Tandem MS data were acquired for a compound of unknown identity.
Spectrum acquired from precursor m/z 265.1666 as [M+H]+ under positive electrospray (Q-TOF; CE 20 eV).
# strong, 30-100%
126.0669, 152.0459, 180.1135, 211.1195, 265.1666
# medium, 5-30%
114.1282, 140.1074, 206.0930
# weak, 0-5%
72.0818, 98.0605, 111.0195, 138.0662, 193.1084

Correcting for [M+H]+, the parent compound comes out at 265.1666 - 1.0073 = 264.1593 Da.
Considering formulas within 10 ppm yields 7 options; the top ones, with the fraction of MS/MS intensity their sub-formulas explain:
C10H21FN4O3 -1.7 ppm, 14%
C13H20N4O2 +2.6 ppm, 99%
C11H25N2O3P -3.6 ppm, 14%
C13H28OS2 +4.4 ppm, 21%
C8H21ClN8 +5.9 ppm, 9%
Second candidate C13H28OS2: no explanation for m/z 152.0459. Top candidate C13H20N4O2: C6H6N3O2+.
C13H20N4O2 is favoured by the fragmentation data (+2.6 ppm; RDBE 6).
Main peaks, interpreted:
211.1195 C9H15N4O2+, loss of C4H6
206.0930 C10H12N3O2+, loss of C3H9N
152.0459 C6H6N3O2+, loss of C7H15N
140.1074 C8H14NO+, loss of C5H7N3O
126.0669 C5H8N3O+, loss of C8H13NO
114.1282 C7H16N+, loss of C6H5N3O2
98.0605 C5H8NO+, loss of C8H13N3O
Substructures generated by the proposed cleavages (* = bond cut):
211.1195 *N(CCC)C(=O)Nc1cc(OC)ncn1
152.0459 *C(=O)Nc1cc(OC)ncn1
140.1074 *C(=O)N(CCC)CC1CC1
126.0669 *Nc1cc(OC)ncn1
Best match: CCCN(CC1CC1)C(=O)Nc1cc(OC)ncn1 [C13H20N4O2]
Some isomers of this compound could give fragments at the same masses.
